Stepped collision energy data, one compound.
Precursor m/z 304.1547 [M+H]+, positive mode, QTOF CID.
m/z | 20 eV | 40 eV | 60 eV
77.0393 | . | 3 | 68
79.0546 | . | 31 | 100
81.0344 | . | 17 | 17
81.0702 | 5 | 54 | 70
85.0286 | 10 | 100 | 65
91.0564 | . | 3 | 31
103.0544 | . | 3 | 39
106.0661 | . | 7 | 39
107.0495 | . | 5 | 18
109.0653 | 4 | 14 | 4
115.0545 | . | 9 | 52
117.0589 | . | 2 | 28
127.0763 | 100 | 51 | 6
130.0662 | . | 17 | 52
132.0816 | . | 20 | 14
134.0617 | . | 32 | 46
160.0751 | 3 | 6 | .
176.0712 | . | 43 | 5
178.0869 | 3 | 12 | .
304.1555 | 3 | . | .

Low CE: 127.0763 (C7H11O2+) most intense. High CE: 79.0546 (C6H7+) most intense.
Write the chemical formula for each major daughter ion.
178.0869 C10H12NO2+, 176.0712 C10H10NO2+, 134.0617 C8H8NO+, 132.0816 C9H10N+, 130.0662 C9H8N+, 127.0763 C7H11O2+, 117.0589 C8H7N+, 115.0545 C9H7+
Molecular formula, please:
C17H21NO4
Canonical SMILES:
O=C(CCC1CCCO1)Nc1ccc(C2CC2C(=O)O)cc1
Identify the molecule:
rac-(1R,2R)-2-{4-[3-(oxolan-2-yl)propanamido]phenyl}cyclopropane-1-carboxylic acid
